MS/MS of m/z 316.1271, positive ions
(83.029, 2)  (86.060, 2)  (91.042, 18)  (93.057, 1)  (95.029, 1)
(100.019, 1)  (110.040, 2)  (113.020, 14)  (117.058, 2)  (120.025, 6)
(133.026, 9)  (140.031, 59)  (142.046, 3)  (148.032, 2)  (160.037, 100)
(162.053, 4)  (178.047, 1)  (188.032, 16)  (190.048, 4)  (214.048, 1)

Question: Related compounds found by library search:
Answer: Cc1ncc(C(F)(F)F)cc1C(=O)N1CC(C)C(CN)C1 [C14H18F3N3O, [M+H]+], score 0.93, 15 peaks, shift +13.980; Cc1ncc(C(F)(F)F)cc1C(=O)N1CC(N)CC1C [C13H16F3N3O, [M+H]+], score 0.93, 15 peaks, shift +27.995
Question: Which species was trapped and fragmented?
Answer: [M+H]+
Question: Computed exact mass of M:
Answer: 315.1195
Question: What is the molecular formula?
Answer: C14H16F3N3O2
Question: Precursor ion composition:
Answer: C14H17F3N3O2+
Question: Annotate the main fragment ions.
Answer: 188.032 C8H5F3NO+, 160.037 C7H5F3N+, 140.031 C7H4F2N+, 120.025 C7H3FN+, 91.042 C6H5N+
Question: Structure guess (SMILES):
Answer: N1(C(=O)c2cc(C(F)(F)F)cnc2C)CCNC(=O)CC1C
Question: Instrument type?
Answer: Bruker timsTOF Pro 2
Question: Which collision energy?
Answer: 60 eV
Question: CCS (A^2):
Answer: 166.7
